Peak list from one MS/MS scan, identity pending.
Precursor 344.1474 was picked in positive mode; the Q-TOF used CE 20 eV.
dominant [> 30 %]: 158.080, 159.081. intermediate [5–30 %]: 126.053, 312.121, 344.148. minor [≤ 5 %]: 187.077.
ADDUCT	[M+H]+
NEUTRAL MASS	343.1395
FRAGMENTS	312.121 C16H17F3NO2+, 158.080 C5H11F3NO+, 126.053 C4H7F3N+
FORMULA	C17H20F3NO3
RDBE	7
GROUPS	amide; methoxy; benzene ring; furan; trifluoromethyl
SMILES	Cc1cc2c(CC(=O)NC(C)(COC)C(F)(F)F)coc2cc1C
NAME	2-(5,6-dimethyl-1-benzofuran-3-yl)-N-(1,1,1-trifluoro-3-methoxy-2-methylpropan-2-yl)acetamide
